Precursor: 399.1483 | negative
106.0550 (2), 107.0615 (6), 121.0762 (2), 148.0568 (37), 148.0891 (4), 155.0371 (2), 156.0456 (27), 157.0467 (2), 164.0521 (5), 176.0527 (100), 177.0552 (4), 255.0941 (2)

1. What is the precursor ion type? [M+HCOO]-
2. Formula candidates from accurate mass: C13H24ClF5N2O (+1.0 ppm), C19H19FN4O2 (+2.5 ppm), C14H26O10 (-7.1 ppm), C12H24FN4O5P (+9.2 ppm), C15H30O5S2 (-9.5 ppm); 66 CHNOPSFCl formulas within 10 ppm
3. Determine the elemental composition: C19H19FN4O2
4. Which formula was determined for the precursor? C20H20FN4O4-
5. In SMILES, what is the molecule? N1(C(=O)c2cc(O)nc3c(F)cc(C)cc23)CCC(c2ccn[nH]2)CC1
6. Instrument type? Bruker timsTOF Pro 2
7. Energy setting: 60 eV
8. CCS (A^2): 193.4
